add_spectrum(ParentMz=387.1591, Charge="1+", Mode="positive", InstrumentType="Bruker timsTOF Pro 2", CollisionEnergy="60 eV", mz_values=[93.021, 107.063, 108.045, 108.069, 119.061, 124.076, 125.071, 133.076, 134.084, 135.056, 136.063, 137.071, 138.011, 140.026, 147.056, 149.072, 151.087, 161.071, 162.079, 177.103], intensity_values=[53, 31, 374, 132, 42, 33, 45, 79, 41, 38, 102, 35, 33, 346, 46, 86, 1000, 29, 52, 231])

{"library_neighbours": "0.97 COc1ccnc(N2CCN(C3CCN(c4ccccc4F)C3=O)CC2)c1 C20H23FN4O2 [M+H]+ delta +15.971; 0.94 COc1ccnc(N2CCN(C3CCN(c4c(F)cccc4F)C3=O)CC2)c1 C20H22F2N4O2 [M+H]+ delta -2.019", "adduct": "[M+H]+", "formula": "C20H23ClN4O2", "fragments": "177.103 C10H13N2O+; 151.087 C8H11N2O+; 149.072 C8H9N2O+; 147.056 C8H7N2O+; 140.026 C7H7ClN+; 133.076 C8H9N2+; 108.069 C6H8N2+; 108.045 C6H6NO+", "groups": "lactam, methoxy, tertiary amine, benzene ring, pyridine, piperazine, aryl chloride", "smiles": "COc1ccnc(N2CCN(C3CCN(c4ccccc4Cl)C3=O)CC2)c1"}
